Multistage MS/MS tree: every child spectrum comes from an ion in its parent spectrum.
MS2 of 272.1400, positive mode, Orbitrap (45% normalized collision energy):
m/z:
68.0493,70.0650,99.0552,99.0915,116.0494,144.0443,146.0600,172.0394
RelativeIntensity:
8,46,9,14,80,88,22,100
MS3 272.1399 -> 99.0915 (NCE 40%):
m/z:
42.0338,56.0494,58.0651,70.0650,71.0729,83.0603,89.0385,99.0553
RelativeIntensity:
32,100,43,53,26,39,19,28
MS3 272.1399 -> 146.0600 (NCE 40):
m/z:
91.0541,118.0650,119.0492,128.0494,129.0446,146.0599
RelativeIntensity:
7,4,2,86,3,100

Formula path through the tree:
C15H18N3O2+ -(C10H7NO2)-> C5H11N2+
C15H18N3O2+ -(C6H10N2O)-> C9H8NO+
By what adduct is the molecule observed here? [M+H]+. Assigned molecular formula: C15H17N3O2. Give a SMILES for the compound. CN(C(=O)c1cc(=O)[nH]c2ccccc12)C1CCNC1.
